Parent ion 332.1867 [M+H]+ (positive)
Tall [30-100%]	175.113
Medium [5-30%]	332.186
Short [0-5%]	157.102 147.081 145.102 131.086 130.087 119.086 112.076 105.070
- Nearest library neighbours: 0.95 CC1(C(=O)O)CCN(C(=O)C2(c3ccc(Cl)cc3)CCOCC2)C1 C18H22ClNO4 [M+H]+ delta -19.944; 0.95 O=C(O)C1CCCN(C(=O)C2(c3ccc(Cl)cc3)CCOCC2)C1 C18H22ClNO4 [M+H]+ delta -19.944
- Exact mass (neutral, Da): 331.1784
- What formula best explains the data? C19H25NO4
- Label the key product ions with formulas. 175.113 C12H15O+; 145.102 C11H13+; 131.086 C10H11+; 130.087 C6H12NO2+
- Contained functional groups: carboxylic acid; amide; benzene ring; piperidine
- Proposed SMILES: Cc1ccc(C2(C(=O)N3CCC(C(=O)O)CC3)CCOCC2)cc1
- Which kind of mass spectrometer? Bruker timsTOF Pro 2
- Energy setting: 20 eV
- CCS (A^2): 174.0
